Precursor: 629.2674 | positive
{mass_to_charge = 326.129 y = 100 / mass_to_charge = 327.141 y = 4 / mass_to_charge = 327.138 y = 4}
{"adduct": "[2M+Na]+", "neutral_mass": "303.1394", "formula": "C13H19F2N3O3", "instrument": "Bruker timsTOF Pro 2", "collision_energy": "60 eV", "ccs": "227.6"}
